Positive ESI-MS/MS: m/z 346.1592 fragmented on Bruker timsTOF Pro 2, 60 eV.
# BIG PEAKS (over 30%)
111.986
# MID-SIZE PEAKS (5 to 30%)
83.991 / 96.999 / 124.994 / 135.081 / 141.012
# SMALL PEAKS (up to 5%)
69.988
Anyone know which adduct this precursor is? [M+H]+
State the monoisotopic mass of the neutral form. 345.1511
Which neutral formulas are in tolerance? C14H26ClF2NO4 (+0.2 ppm), C13H26F3N3S2 (-0.3 ppm), C18H23N3O2S (+2.4 ppm), C10H22ClF2N7O2 (+8.0 ppm), C23H23NS (-9.3 ppm); 58 CHNOPSFCl formulas within 10 ppm
Chemical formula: C18H23N3O2S
Top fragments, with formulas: 141.012 C5H5N2OS+, 111.986 C4H2NOS+, 96.999 C4H3NS+
What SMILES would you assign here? Cc1cccc(C)c1OC1CCN(C(=O)c2csc(CN)n2)CC1
